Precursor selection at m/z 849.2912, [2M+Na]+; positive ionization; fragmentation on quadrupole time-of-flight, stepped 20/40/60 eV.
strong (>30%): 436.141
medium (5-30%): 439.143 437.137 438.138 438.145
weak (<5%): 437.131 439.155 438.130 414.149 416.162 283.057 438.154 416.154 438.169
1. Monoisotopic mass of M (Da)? 413.1506
2. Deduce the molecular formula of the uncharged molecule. C22H24ClN3O3
